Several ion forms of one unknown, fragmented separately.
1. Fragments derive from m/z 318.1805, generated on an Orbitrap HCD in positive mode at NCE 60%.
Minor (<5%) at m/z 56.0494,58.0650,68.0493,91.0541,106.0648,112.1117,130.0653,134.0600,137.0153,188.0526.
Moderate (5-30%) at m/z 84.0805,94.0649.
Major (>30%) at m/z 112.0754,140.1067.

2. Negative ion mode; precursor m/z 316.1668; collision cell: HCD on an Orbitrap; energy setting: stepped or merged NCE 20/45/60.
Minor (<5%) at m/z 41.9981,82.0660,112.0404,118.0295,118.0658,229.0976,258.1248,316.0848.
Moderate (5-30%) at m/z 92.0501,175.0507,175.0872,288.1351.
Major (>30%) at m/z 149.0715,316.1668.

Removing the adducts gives 317.1732 from 318.1805 as [M+H]+, 317.1741 from 316.1668 as [M-H]-.
Question: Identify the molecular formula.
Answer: C17H23N3O3
Question: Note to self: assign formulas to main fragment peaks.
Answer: from the [M+H]+ precursor, 140.1067 C8H14NO+; 134.0600 C8H8NO+; 112.0754 C6H10NO+; 94.0649 C6H8N+; 84.0805 C5H10N+
Question: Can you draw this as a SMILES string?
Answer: CNC(=O)c1cccc(NC(=O)C2(N3CCOCC3)CCC2)c1
